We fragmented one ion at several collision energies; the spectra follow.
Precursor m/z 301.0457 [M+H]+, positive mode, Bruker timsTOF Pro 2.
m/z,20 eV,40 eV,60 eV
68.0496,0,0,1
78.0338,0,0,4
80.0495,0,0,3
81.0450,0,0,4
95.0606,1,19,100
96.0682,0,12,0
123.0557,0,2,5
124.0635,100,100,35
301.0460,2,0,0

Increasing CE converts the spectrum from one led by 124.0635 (C6H8N2O+) to one led by 95.0606 (C5H7N2+).
Fragments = 124.0635 C6H8N2O+, 96.0682 C5H8N2+, 95.0606 C5H7N2+
Formula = C12H10F2N2O3S
Smiles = Cc1ccc(NS(=O)(=O)c2c(F)cccc2F)c(O)n1
